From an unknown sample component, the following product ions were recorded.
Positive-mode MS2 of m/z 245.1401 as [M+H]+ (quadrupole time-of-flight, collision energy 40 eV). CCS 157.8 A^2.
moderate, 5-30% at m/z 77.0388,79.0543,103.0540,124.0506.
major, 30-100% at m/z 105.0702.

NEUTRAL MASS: 244.1324
PRECURSOR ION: C13H17N4O+
FRAGMENTS: 124.0506 C5H6N3O+; 105.0702 C8H9+; 103.0540 C8H7+; 79.0543 C6H7+; 77.0388 C6H5+
DIAGNOSTIC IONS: 77.0388 = phenyl
FORMULA: C13H16N4O
RDBE: 8
GROUPS: amide, aniline nitrogen, benzene ring, pyrazole
SMILES: Cc1ccccc1CNC(=O)c1n[nH]c(C)c1N
NAME: 4-amino-5-methyl-N-[(2-methylphenyl)methyl]-1H-pyrazole-3-carboxamide
